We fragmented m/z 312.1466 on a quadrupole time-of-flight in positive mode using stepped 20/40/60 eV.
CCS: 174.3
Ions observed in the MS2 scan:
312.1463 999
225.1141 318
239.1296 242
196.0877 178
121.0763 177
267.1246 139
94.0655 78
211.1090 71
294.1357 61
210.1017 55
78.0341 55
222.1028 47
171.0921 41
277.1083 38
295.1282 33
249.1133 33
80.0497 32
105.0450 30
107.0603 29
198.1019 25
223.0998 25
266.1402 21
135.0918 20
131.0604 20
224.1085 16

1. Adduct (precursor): [M+H]+
2. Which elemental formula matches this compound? C16H17N5O2
3. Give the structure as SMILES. NC(=O)C1(O)CN(c2nc(-c3ccccn3)nc3c2CCC3)C1
